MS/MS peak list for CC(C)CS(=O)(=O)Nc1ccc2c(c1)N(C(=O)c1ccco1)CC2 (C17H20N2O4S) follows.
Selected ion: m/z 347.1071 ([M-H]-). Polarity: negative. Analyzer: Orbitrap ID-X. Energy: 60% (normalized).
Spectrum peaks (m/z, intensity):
n,mass,rel. int.,annotation
1,63.9619,6,O2S-
2,87.0447,4,
3,92.9978,9,C5HO2-
4,133.0766,4,C8H9N2-
5,159.0560,4,C9H7N2O-
6,183.0561,5,C11H7N2O-
7,185.0719,16,C11H9N2O-
8,197.0717,15,C12H9N2O-
9,199.0638,16,C12H9NO2-
10,225.0670,40,C13H9N2O2-
11,226.0749,100,C13H10N2O2-
12,227.0826,16,C13H11N2O2-
